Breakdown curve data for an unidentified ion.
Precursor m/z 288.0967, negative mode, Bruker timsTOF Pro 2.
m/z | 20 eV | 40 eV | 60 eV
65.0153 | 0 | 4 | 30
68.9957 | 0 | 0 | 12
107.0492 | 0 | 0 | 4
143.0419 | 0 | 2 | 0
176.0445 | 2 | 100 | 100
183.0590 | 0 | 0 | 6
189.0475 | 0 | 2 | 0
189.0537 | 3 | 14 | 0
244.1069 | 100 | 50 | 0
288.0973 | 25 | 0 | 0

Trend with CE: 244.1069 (C11H13F3N3-) dominant early, 176.0445 (C6H5F3N3-) dominant late.
Which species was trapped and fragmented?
[M-H]-
Assign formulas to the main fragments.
244.1069 C11H13F3N3-, 176.0445 C6H5F3N3-, 68.9957 CF3-
State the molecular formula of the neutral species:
C12H14F3N3O2
Any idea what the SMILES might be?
Cc1nc(N2CCCC(C(=O)O)C2)cc(C(F)(F)F)n1
